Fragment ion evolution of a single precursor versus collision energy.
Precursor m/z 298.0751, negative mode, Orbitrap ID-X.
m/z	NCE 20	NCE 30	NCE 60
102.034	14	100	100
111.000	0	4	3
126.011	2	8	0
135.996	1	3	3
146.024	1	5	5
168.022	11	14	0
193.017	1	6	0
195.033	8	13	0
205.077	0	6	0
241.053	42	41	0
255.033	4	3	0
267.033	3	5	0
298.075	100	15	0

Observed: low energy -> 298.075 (C16H13ClN3O-) base peak; high energy -> 102.034 (C7H4N-) base peak.
ADDUCT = [M-H]-
FRAGMENTS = 241.053 C14H10ClN2-, 195.033 C9H8ClN2O-, 168.022 C8H7ClNO-, 102.034 C7H4N-
FORMULA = C16H14ClN3O
SMILES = O=C(NC)c1cc(Cl)ccc1NCc1ccc(C#N)cc1
